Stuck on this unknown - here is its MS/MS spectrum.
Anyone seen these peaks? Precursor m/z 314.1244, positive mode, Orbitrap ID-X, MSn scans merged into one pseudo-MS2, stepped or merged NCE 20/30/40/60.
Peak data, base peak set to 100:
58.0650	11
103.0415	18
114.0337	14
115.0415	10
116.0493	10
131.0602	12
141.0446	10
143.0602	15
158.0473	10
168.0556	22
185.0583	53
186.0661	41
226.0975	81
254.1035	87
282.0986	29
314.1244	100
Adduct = [M+H]+
Formula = C15H15N5O3
Rdbe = 11
Smiles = c1cccc(-n2nnc3c(=O)n(C(CC)C(=O)OC)cnc32)c1
